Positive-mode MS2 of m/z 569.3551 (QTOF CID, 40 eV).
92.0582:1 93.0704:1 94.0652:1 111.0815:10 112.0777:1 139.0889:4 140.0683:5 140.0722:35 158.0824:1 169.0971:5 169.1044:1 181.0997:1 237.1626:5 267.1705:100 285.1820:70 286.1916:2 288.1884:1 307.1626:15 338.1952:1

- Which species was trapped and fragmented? [2M+H]+
- Formula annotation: C14H24N2O4
- Fragment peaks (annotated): 285.1820 C14H25N2O4+, 267.1705 C14H23N2O3+, 169.0971 C8H13N2O2+, 140.0722 C7H10NO2+, 111.0815 C7H11O+
- Structure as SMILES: CC(C)CC(CNC(=O)C1CCN(C)C(=O)C1)C(=O)O
